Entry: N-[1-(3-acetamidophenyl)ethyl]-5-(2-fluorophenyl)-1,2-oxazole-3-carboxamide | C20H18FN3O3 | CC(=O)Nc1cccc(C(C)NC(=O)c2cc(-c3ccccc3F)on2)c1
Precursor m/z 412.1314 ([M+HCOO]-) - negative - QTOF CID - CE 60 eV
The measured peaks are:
65.999	100
162.036	79
142.029	69
95.029	26
118.067	23
160.077	19
75.024	7
120.026	4
120.023	3
144.048	3
